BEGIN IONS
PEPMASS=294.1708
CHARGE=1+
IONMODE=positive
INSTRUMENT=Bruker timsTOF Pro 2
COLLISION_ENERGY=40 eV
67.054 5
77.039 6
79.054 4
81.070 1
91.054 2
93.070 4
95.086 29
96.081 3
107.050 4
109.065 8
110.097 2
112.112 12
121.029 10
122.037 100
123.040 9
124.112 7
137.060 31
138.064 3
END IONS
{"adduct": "[M+H]+", "formula": "C16H23NO4", "smiles": "COc1ccccc1OCC(=O)NC1CCCC1(C)CO"}
